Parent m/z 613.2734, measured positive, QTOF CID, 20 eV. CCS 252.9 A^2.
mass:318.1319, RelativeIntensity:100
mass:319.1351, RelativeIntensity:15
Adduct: [2M+Na]+
Formula: C15H21NO5
Name: 3-ethoxy-2,2-dimethyl-1-(5-methylfuran-3-amido)cyclobutane-1-carboxylic acid
Smiles: CCOC1CC(NC(=O)c2coc(C)c2)(C(=O)O)C1(C)C
